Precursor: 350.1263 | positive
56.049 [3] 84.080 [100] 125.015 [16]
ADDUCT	[M+H]+
CANDIDATE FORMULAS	C12H25F2NO4S2 (-0.8 ppm), C17H20ClN3O3 (-0.8 ppm), C10H19F4N5O2S (-1.5 ppm), C15H24FNO3S2 (+2.5 ppm), C14H20FNO8 (+5.0 ppm); 36 CHNOPSFCl formulas within 5 ppm
FORMULA	C17H20ClN3O3
PRECURSOR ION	C17H21ClN3O3+
FRAGMENTS	125.015 C7H6Cl+; 84.080 C5H10N+; 56.049 C3H6N+
DIAGNOSTIC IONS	125.015 = chlorobenzyl, 84.080 = tetrahydropyridinium (piperidine type)
SMILES	c1(COC)noc(C2CCCCN2C(=O)Cc2ccccc2Cl)n1
INSTRUMENT	Orbitrap ID-X
COLLISION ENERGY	NCE 60%
